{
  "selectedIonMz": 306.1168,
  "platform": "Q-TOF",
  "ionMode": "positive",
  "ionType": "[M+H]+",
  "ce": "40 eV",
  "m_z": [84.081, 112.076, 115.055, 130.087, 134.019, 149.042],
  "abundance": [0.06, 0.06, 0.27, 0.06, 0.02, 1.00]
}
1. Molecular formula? C16H19NO3S
2. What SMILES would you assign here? O=C(O)C1CCCN(C(=O)C2SCCc3ccccc32)C1
